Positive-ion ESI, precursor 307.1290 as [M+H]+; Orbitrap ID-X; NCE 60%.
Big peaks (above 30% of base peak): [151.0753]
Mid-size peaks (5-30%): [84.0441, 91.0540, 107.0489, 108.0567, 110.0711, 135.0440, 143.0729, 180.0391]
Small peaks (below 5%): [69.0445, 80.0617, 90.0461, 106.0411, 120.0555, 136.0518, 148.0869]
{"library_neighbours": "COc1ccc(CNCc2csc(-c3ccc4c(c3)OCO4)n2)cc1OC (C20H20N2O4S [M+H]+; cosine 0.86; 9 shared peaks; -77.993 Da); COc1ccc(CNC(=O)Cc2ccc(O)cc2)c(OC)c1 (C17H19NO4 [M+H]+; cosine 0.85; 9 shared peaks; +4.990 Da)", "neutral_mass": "306.1216", "formula": "C15H18N2O5", "smiles": "COc1ccc(CC(=O)NC2CCC(=O)NC2=O)cc1OC"}
